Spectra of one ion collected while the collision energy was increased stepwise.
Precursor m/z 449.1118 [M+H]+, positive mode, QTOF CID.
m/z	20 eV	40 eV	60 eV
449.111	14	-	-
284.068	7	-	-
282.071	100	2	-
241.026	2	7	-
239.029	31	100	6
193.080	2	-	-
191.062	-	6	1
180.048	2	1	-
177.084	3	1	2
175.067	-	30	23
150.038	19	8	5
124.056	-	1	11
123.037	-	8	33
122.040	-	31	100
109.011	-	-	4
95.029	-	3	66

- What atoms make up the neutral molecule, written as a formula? C20H21FN4O3S2
- What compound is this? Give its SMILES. CSc1ccccc1NC(=O)CN(C)S(=O)(=O)c1cnn(-c2ccc(F)cc2)c1C
